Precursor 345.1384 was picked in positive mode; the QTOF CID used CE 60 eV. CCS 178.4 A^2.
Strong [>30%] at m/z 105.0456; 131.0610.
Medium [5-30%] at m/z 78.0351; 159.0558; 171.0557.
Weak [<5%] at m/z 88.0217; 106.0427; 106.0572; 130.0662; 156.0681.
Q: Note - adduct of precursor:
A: [M+H]+
Q: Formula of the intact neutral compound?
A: C17H20N4O2S
Q: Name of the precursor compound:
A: 2-{imidazo[1,2-a]pyridin-2-yl}-1-[4-(pyrrolidine-1-carbonyl)-1,3-thiazolidin-3-yl]ethan-1-one
Q: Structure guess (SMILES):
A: O=C(C1CSCN1C(=O)Cc1cn2ccccc2n1)N1CCCC1
